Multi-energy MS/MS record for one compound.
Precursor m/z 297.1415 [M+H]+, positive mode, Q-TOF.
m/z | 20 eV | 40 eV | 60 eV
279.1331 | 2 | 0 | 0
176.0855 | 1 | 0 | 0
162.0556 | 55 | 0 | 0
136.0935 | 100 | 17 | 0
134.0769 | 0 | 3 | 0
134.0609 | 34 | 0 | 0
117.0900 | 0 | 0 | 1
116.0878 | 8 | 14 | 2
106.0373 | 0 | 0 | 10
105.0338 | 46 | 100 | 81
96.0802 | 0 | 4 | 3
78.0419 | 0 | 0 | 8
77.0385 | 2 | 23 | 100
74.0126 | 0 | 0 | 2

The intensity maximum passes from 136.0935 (C6H12F2N+) at low energy to 77.0385 (C6H5+) at high energy.
1. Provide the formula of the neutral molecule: C15H18F2N2O2
2. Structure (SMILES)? CC1CN(C(=O)CNC(=O)c2ccccc2)CCC1(F)F
